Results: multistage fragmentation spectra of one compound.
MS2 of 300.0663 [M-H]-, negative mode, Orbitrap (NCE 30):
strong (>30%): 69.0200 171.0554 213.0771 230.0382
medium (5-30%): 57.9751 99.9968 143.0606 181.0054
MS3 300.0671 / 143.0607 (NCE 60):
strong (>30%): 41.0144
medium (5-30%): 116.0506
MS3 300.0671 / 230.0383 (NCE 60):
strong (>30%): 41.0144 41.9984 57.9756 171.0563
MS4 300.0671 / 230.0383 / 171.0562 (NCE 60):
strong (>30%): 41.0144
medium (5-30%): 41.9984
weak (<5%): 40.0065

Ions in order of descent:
C12H10N7OS-, minus CH2N4 gives C11H8N3OS-, minus CHNS gives C10H7N2O-
Candidate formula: C12H11N7OS. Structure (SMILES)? O=C(Nc1nncs1)C(Cc1ccccc1)n1cnnn1.
